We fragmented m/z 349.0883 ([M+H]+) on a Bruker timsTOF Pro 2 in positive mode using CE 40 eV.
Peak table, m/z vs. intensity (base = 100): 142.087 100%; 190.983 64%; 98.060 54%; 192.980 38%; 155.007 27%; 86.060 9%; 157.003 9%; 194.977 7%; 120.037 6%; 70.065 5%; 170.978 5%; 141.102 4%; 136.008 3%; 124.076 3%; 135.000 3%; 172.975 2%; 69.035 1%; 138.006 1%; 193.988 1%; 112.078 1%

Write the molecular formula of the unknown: C15H19Cl2FN2O2. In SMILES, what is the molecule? CC(NCC(O)CN1CCCC1=O)c1cc(F)c(Cl)cc1Cl.
